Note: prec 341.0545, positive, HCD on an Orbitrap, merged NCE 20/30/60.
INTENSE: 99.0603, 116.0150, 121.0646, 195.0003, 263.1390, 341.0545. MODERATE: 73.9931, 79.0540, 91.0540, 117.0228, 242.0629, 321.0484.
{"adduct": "[M+H]+", "neutral_mass": "340.0475", "fragments": "321.0484 C10H14FN4O3S2+, 195.0003 C3H7N4O2S2+, 117.0228 C2H5N4S+, 99.0603 C6H8F+, 79.0540 C6H7+", "neutral_losses": "FH (hydrogen fluoride) to 321.0484", "formula": "C10H14F2N4O3S2", "smiles": "CS(=O)(=O)Nc1nnc(NC(=O)C2CCCC(F)(F)C2)s1", "name": "3,3-difluoro-N-(5-methanesulfonamido-1,3,4-thiadiazol-2-yl)cyclohexane-1-carboxamide"}
